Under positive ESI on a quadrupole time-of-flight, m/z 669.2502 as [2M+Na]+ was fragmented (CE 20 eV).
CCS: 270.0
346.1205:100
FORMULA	C15H21N3O3S
